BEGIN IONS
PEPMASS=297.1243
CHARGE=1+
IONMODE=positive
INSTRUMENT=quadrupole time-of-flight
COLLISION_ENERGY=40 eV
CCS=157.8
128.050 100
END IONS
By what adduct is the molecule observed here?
[M+H-NH3]+
Chemical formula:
C17H19N3O3
Label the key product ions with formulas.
128.050 C9H6N+
Total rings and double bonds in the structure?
10
Structure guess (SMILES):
COCC1(C(N)=O)CCCN1C(=O)c1nccc2ccccc12
